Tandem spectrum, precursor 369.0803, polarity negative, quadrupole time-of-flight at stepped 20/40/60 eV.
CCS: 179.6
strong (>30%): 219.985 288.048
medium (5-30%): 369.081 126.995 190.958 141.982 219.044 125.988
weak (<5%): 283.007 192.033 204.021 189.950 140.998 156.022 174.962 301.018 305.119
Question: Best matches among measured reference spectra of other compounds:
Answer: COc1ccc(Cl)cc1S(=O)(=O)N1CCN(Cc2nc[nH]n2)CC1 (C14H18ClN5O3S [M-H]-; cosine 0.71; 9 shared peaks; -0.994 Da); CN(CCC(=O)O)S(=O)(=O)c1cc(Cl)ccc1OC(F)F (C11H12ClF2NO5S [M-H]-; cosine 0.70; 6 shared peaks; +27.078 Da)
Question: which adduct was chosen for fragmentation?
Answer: [M-H]-
Question: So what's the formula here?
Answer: C15H19ClN4O3S
Question: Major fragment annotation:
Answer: 288.048 C12H15ClNO3S-; 283.007 C10H8ClN4O2S-; 219.985 C7H7ClNO3S-; 190.958 C6H4ClO3S-; 126.995 C6H4ClO-
Question: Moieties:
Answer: sulfonamide; benzene ring; aryl chloride
Question: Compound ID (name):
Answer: 5-chloro-2-(2-cyclopropylethoxy)-N-methyl-N-[(4H-1,2,4-triazol-3-yl)methyl]benzene-1-sulfonamide
Question: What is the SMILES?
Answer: C(c1nnc[nH]1)N(C)S(=O)(=O)c1cc(Cl)ccc1OCCC1CC1
